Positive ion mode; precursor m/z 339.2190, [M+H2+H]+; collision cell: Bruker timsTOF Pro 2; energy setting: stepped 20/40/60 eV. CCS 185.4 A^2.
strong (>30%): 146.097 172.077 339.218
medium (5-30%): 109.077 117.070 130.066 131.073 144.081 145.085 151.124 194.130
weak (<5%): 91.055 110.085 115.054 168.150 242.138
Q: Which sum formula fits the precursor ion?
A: C20H27N4O+
Q: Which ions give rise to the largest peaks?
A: 194.130 C10H16N3O+; 172.077 C11H10NO+; 146.097 C10H12N+
Q: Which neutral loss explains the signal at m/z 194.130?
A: C10H11N
Q: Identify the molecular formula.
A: C20H24N4O
Q: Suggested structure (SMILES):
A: Cc1cc(C)c2cc(C(=O)N3CCCC3c3cn(C)nc3C)[nH]c2c1
Q: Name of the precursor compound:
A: 2-[2-(1,3-dimethyl-1H-pyrazol-4-yl)pyrrolidine-1-carbonyl]-4,6-dimethyl-1H-indole
